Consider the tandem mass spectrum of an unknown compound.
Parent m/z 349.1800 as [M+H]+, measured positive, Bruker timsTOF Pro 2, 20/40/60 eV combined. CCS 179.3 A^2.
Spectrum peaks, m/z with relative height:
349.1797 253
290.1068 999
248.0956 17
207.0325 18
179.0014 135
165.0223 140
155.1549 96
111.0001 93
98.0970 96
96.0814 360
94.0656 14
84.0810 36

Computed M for [M+H]+: 349.1800 - 1.0073 = 348.1727
Only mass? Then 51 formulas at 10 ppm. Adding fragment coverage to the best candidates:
C13H22F2N6O3 +1.7 ppm, 92%
C15H28N2O5S +2.4 ppm, 95%
C18H25ClN4O +3.0 ppm, 100%
C17H25N4O2P +3.5 ppm, 93%
With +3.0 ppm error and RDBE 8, C18H25ClN4O fits the fragments better than the alternatives.
Main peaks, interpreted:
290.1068 C15H17ClN3O+, loss of C3H9N
179.0014 C8H4ClN2O+, loss of C10H22N2
165.0223 C8H6ClN2+, loss of C10H20N2O
155.1549 C9H19N2+, loss of C9H7ClN2O
111.0001 C6H4Cl+, loss of C12H22N4O
98.0970 C6H12N+, loss of C12H14ClN3O
96.0814 C6H10N+, loss of C12H16ClN3O
84.0810 C5H10N+, loss of C13H16ClN3O; tetrahydropyridinium (piperidine type)
Hence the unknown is CC(C)NC1CCCN(CCc2nc(-c3cccc(Cl)c3)no2)C1, corresponding to C18H25ClN4O.
